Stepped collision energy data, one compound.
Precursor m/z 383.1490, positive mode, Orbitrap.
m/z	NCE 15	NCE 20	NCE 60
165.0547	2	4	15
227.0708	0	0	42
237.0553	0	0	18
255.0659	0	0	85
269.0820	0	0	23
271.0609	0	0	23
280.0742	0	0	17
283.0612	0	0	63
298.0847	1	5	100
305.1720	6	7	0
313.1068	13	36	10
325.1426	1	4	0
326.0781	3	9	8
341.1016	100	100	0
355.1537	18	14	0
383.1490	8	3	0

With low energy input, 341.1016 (C19H17O6+) is the prominent product ion; with high energy input, 298.0847 (C17H14O5+) is.
Q: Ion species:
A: [M+H-H2O]+
Q: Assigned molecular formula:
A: C22H24O7
Q: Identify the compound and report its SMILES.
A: COC1=C(OC)C(=O)C23C(=C1)CC(C)C2(C)C(O)c1cc2c(c(OC)c13)OCO2
Q: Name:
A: Heteroclitin G
Q: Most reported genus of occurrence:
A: Kadsura
